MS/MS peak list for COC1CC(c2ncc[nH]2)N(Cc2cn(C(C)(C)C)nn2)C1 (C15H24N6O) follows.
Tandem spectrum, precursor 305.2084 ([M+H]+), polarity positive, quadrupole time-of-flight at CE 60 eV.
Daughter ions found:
mid (5–30 %): 80.050 [C5H6N+] / 108.081 / 120.069 [C7H8N2+] / 149.083 [C7H9N4+] / 119.061 [C7H7N2+] / 100.076 [C5H10NO+] / 82.066 [C5H8N+] / 95.061 [C5H7N2+] / 77.039 / 69.046 [C3H5N2+] / 81.045 [C4H5N2+] / 78.035 [C5H4N+]. high (> 30 %): 94.066 [C6H8N+] / 82.041 [C3H4N3+] / 68.050 [C4H6N+] / 121.077 [C7H9N2+].
Collision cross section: 177.8
